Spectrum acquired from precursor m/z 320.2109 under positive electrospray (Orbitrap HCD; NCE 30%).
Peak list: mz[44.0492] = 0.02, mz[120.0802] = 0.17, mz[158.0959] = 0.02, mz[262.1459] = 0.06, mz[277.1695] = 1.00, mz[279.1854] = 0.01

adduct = [M+H]+
neutral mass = 319.2048
formula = C21H25N3
precursor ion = C21H26N3+
fragments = 277.1695 C19H21N2+; 262.1459 C18H18N2+; 120.0802 C8H10N+
class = Organoheterocyclic compounds > Indoles and derivatives > N-alkylindoles
smiles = Cc1ccc2c(c1)c1c(n2CCc2ccc(C)nc2)CCN(C)C1
name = Dimebolin
